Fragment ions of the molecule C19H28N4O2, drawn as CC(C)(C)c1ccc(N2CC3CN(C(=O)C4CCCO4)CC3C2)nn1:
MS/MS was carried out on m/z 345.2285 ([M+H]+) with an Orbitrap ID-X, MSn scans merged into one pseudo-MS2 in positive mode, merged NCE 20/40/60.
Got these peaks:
{71.0491|26 C4H7O+, 126.0912|4 C7H12NO+, 137.1072|4 C8H13N2+, 187.1103|2 C11H13N3+, 202.1338|6 C12H16N3+, 204.1494|2 C12H18N3+, 231.1604|3 C13H19N4+, 232.1682|4, 247.1917|49 C14H23N4+, 345.2281|100 C19H29N4O2+}
